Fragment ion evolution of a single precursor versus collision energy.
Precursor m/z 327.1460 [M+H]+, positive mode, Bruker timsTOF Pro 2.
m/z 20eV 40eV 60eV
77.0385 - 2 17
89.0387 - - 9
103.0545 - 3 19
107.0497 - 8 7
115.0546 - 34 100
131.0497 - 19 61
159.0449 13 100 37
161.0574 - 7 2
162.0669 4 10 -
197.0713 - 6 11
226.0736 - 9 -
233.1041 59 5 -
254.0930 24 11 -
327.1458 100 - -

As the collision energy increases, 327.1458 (C17H19N4O3+) gives way to 115.0546 (C9H7+) as the dominant ion.
formula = C17H18N4O3
smiles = CN(C)C(=O)Cn1cc(NC(=O)C2=Cc3ccccc3OC2)cn1
name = N-{1-[(dimethylcarbamoyl)methyl]-1H-pyrazol-4-yl}-2H-chromene-3-carboxamide
